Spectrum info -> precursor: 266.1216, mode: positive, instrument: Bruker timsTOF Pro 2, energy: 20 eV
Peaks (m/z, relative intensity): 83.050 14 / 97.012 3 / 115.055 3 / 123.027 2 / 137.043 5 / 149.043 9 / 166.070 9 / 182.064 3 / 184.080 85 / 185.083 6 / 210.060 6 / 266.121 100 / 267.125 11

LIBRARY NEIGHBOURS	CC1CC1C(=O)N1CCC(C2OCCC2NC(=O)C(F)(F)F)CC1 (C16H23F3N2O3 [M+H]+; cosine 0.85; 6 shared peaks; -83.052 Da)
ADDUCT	[M+H]+
NEUTRAL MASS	265.1136
FORMULA	C14H19NO2S
SMILES	OCC1CN(C(=O)C2CC2C)CC1c1ccsc1
